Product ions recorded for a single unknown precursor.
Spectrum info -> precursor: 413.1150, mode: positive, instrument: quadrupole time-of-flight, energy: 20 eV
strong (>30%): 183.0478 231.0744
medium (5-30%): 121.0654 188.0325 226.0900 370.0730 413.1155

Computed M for [M+H]+: 413.1150 - 1.0073 = 412.1077
formula_candidates=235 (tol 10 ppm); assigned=C19H19F3N2O3S; error=+2.1 ppm; rdbe=10
The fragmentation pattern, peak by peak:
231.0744 C10H10F3N2O+, loss of C9H10O2S
226.0900 C11H16NO2S+, loss of C8H4F3NO
188.0325 C8H5F3NO+, loss of C11H15NO2S
183.0478 C9H11O2S+, loss of C10H9F3N2O
Substructure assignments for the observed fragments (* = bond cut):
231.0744 *N(C)Cc1nc2cc(C(F)(F)F)ccc2o1
226.0900 *CN(C)C(C)c1ccc(S(C)(=O)=O)cc1
188.0325 *c1nc2cc(C(F)(F)F)ccc2o1
183.0478 *C(C)c1ccc(S(C)(=O)=O)cc1
Candidate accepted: CC(c1ccc(S(C)(=O)=O)cc1)N(C)Cc1nc2cc(C(F)(F)F)ccc2o1, C19H19F3N2O3S.
